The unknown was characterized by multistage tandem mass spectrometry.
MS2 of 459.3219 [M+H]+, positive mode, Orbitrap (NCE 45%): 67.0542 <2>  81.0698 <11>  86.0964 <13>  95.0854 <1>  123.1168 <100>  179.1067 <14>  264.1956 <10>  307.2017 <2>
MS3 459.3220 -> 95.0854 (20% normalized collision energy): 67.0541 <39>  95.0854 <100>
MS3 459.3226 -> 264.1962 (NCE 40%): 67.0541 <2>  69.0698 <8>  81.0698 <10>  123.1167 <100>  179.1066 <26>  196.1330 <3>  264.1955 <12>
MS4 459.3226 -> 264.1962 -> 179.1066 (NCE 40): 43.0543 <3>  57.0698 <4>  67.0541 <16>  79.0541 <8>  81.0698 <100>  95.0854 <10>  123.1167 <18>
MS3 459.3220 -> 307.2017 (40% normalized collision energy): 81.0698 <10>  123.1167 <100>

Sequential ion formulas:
C27H43N2O4+ -(C20H32N2O4)-> C7H11+
C27H43N2O4+ -(C11H17NO2)-> C16H26NO2+ -(C5H11N)-> C11H15O2+
C27H43N2O4+ -(C10H16O)-> C17H27N2O3+
- Identify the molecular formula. C27H42N2O4
- Class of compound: Lipids and lipid-like molecules > Prenol lipids > Monoterpenoids
- Proposed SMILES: CC12CCC(C(=O)NCCCCCNC(=O)C34CCC(C)(C(=O)C3)C4(C)C)(CC1=O)C2(C)C
